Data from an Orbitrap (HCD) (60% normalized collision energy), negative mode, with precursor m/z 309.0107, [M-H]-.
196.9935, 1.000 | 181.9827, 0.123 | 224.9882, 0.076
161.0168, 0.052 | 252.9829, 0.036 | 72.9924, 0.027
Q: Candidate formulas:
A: C13H11ClN2O3S (+0.3 ppm), C7H14F3N2O2PS2 (-2.1 ppm), C6H17Cl2N4O2PS (-2.3 ppm), C9H12FN2O5PS (-2.8 ppm), C10H12ClFN2O4S (-3.4 ppm); 52 CHNOPSFCl formulas within 5 ppm
Q: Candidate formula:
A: C13H11ClN2O3S
Q: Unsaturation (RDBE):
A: 9
Q: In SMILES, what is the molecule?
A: Cc1ccc(Cl)c2sc(NC(=O)C3=COCCO3)nc12
